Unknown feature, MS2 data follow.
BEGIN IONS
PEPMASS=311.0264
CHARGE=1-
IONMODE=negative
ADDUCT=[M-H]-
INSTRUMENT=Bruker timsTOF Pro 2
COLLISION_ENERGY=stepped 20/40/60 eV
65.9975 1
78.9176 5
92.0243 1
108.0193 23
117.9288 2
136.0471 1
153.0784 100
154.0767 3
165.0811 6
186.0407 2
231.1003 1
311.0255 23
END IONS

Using [M-H]-, the arithmetic 311.0264 + 1.0073 gives 312.0337 Da for M.
Allowing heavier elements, C10H13BrN6O fits at +0.8 ppm (RDBE 7).
Sub-formulas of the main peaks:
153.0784 C6H9N4O-, loss of C4H3BrN2
108.0193 C4H2N3O-, loss of C6H10BrN3
78.9176 Br-, loss of C10H12N6O; bromide
Suggested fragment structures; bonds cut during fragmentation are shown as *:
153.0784 *Nc1[nH]ncc1C(=O)N(C)C
108.0193 *Nc1[nH]ncc1C(*)=O
The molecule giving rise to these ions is CN(C)C(=O)c1cn[nH]c1NCc1[nH]ncc1Br (C10H13BrN6O).
